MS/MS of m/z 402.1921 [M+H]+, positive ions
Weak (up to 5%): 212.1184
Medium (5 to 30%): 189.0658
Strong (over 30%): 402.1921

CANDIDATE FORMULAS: C15H27N7O4S (+0.7 ppm), C23H23N5O2 (-0.9 ppm), C12H28FN7O5S (-2.1 ppm), C18H26F3N5S (-3.2 ppm), C12H25F2N7O6 (+3.5 ppm); 41 CHNOPSFCl formulas within 5 ppm
FORMULA: C23H23N5O2
NAME: 1,2-dimethyl-6-[4-(1,8-naphthyridin-2-yl)piperidine-1-carbonyl]-2,3-dihydro-1H-indazol-3-one
SMILES: Cn1c(=O)c2ccc(C(=O)N3CCC(c4ccc5cccnc5n4)CC3)cc2n1C
INSTRUMENT: Orbitrap ID-X
COLLISION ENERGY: NCE 20%
